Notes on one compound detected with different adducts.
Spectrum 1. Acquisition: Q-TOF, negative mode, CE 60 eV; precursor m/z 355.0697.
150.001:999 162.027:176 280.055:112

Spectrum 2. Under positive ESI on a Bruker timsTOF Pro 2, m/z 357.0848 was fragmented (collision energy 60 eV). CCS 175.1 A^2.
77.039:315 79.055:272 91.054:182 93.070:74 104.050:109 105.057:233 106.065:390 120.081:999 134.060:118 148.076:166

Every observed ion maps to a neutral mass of 356.0770 from 355.0697 as [M-H]-, 356.0775 from 357.0848 as [M+H]+.
Formula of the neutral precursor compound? C17H16N4OS2. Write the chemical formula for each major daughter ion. from the [M+H]+ precursor, 120.081 C8H10N+, 106.065 C7H8N+, 105.057 C7H7N+, 79.055 C6H7+, 77.039 C6H5+. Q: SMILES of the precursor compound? CN(C)c1cccc(C(=O)Nc2ccc(Sc3nncs3)cc2)c1.
